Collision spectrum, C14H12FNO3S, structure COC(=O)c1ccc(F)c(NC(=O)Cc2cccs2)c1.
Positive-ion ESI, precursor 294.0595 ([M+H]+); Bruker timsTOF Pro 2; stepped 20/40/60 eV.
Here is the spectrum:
> 30 %: 97.011 [C5H5S+] 262.034 [C13H9FNO2S+]
5–30 %: 99.027 [C5H7S+] 108.025 [C6H3FN+] 110.040 [C6H5FN+] 111.048 120.045 [C7H6NO+] 138.035 [C7H5FNO+] 164.015 [C8H3FNO2+] 168.046 [C8H7FNO2+] 170.062 [C8H9FNO2+] 294.060 [C14H13FNO3S+]
